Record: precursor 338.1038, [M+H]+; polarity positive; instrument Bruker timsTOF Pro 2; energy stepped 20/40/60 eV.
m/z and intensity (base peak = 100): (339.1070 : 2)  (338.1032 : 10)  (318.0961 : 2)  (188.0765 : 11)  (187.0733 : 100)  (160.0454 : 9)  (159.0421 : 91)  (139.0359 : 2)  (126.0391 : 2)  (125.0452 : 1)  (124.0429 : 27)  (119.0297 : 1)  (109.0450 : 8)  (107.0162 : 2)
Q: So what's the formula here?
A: C14H18F3NO3S
Q: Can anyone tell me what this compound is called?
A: N-(2-methanesulfonylethyl)-2-methyl-2-[3-(trifluoromethyl)phenyl]propanamide
Q: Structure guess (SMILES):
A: CC(C)(C(=O)NCCS(C)(=O)=O)c1cccc(C(F)(F)F)c1
